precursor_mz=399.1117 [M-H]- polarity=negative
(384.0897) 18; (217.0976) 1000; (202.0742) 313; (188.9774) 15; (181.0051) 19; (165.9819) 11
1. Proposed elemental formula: C21H21ClN2O4
2. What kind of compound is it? Benzene and substituted derivatives
3. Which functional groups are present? amide, lactam, methoxy, benzene ring, pyrrolidine, aryl chloride
4. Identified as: 1'-[2-(3-CHLORO-4-METHOXYPHENYL)ACETYL]-5-METHOXY-1,2-DIHYDROSPIRO[INDOLE-3,3'-PYRROLIDIN]-2-ONE
5. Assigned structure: COc1ccc2c(c1)C1(CCN(C(=O)Cc3ccc(OC)c(Cl)c3)C1)C(=O)N2
6. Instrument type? Orbitrap ID-X
7. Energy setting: 30% (normalized)
